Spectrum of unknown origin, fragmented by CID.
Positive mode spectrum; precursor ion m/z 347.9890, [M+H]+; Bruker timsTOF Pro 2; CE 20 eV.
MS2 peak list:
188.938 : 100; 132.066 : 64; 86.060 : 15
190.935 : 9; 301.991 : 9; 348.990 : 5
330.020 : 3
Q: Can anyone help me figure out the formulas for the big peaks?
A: 188.938 C6H6BrS+; 132.066 C5H10NO3+; 86.060 C4H8NO+
Q: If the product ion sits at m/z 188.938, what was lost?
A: C6H9NO4
Q: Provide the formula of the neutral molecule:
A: C12H14BrNO4S
Q: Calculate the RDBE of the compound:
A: 6
Q: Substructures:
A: carboxylic acid, amide, morpholine, thiophene, aryl bromide
Q: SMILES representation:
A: CC(C(=O)N1CCOCC1C(=O)O)c1ccc(Br)s1
